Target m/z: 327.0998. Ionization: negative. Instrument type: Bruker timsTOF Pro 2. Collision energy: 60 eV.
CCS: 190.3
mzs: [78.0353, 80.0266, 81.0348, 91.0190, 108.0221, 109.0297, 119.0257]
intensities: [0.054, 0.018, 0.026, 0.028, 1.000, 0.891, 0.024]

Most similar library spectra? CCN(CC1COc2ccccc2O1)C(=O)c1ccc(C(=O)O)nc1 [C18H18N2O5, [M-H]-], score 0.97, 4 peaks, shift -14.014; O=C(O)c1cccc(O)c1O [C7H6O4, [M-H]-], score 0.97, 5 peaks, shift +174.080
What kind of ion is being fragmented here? [M-H]-
Give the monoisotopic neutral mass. 328.1059
Formulas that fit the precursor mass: C17H16N2O5 (+3.5 ppm), C14H20ClF3O3 (+5.4 ppm), C12H22F2N2O2S2 (-6.1 ppm), C17H17ClN4O (-6.1 ppm), C8H15F3N8OS (+8.9 ppm); 65 CHNOPSFCl formulas within 10 ppm
Predicted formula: C17H16N2O5
Deduced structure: CN(CC1COc2ccccc2O1)C(=O)c1ccc(C(=O)O)nc1
